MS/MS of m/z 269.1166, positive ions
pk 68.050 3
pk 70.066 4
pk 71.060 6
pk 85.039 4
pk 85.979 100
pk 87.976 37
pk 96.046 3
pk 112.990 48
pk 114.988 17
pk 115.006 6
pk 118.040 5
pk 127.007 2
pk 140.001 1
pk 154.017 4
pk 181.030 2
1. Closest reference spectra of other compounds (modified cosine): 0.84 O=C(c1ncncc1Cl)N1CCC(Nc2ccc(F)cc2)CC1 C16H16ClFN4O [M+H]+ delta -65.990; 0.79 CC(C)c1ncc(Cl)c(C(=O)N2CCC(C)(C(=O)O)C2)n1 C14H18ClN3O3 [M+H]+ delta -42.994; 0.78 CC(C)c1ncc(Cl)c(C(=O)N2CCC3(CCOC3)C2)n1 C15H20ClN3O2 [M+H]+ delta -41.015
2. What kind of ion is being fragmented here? [M+H]+
3. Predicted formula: C12H17ClN4O
4. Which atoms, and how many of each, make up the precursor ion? C12H18ClN4O+
5. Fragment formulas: 154.017 C6H5ClN3+, 115.006 C4H4ClN2+, 112.990 C4H2ClN2+, 70.066 C4H8N+
6. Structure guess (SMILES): CCCN(C(=O)c1ncncc1Cl)C1CCNC1
7. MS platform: Bruker timsTOF Pro 2
8. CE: 60 eV
9. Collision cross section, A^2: 160.3
